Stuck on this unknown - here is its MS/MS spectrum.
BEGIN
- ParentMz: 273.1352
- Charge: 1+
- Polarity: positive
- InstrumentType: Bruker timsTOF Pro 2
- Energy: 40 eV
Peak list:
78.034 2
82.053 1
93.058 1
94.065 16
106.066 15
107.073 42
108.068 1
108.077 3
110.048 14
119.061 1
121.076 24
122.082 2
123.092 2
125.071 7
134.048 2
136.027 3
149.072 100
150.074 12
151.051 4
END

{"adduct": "[M+H]+", "neutral_mass": "272.1273", "precursor_ion": "C14H17N4O2+", "formula": "C14H16N4O2", "rdbe": "9", "smiles": "COc1ncccc1NC(=O)NCc1ccncc1C"}
